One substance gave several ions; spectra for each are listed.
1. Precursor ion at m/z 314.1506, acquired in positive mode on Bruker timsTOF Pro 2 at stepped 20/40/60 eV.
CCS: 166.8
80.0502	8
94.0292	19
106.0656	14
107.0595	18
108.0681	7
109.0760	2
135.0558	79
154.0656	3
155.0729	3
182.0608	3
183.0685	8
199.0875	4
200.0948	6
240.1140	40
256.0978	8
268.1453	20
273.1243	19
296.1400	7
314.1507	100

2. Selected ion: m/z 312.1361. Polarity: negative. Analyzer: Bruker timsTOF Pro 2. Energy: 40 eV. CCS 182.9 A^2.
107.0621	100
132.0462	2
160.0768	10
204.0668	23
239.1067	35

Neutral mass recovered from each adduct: 313.1433 from 314.1506 as [M+H]+, 313.1434 from 312.1361 as [M-H]-.
{"formula": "C17H19N3O3", "fragments": "from the [M-H]- precursor, 204.0668 C11H10NO3-; 160.0768 C10H10NO-; 107.0621 C6H7N2-", "smiles": "Cc1ncc(C(=O)Nc2ccc(CC(C)C(=O)O)cc2)c(C)n1"}
